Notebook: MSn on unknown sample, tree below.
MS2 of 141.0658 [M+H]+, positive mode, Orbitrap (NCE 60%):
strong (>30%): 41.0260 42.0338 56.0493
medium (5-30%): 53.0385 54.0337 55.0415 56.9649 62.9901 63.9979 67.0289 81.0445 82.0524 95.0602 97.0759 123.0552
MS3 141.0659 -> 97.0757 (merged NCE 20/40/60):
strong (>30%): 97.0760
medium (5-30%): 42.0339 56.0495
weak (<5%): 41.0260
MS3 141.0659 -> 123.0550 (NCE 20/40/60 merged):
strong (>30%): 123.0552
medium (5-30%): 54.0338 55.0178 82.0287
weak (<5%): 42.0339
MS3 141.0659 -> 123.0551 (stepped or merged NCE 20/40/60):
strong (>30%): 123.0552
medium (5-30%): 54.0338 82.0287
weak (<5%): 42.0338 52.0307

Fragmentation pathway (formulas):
C6H9N2O2+ -(CO2)-> C5H9N2+
C6H9N2O2+ -(H2O)-> C6H7N2O+
C6H9N2O2+ -(H2O)-> C6H7N2O+
Neutral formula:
C6H8N2O2
Structure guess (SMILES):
Cc1cc(C(=O)O)n(C)n1
